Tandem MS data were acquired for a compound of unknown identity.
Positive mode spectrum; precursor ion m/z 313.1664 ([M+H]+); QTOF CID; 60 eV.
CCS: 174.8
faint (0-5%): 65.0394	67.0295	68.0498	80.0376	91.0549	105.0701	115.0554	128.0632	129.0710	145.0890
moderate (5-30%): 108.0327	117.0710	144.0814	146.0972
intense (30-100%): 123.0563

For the [M+H]+ case the neutral comes to 313.1664 - 1.0073 = 312.1591 Da.
With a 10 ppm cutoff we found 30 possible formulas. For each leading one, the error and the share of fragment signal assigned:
C17H20N4O2 +1.6 ppm, 100%
C14H21FN4O3 -2.1 ppm, 100%
C12H21ClN8 +4.3 ppm, 100%
Equal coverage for C17H20N4O2 and C12H21ClN8 in the MS/MS; the formula we report is C17H20N4O2 (+1.6 ppm, RDBE 10).
Which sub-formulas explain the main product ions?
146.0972 C10H12N+, loss of C7H9N3O2
144.0814 C10H10N+, loss of C7H11N3O2
123.0563 C6H7N2O+, loss of C11H14N2O
117.0710 C9H9+, loss of C8H12N4O2
108.0327 C5H4N2O+, loss of C12H17N2O
Best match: CCc1cc(C(=O)N2CCC(C(N)=O)(c3ccccc3)C2)[nH]n1 [C17H20N4O2]
